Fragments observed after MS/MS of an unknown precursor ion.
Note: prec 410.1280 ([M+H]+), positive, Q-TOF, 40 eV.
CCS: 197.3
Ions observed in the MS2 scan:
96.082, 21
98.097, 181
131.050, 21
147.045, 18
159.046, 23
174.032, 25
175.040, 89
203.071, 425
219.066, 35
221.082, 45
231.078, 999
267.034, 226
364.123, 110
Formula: C19H23NO7S
Smiles: CCOC(=O)c1oc2ccc(S(=O)(=O)N3CCCCCC3C(=O)O)cc2c1C
Name: 1-{[2-(ethoxycarbonyl)-3-methyl-1-benzofuran-5-yl]sulfonyl}azepane-2-carboxylic acid
